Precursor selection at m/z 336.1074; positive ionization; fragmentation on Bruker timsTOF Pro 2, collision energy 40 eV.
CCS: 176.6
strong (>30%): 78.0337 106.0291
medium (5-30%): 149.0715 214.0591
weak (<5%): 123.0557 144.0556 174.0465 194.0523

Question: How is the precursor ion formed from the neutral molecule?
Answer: [M+H]+
Question: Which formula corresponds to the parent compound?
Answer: C15H12F3N5O
Question: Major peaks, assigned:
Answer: 214.0591 C9H7F3N3+, 149.0715 C8H9N2O+, 106.0291 C6H4NO+, 78.0337 C5H4N+
Question: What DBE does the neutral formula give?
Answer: 11
Question: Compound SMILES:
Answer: N#Cc1ccc(C(F)(F)F)nc1NCCNC(=O)c1cccnc1
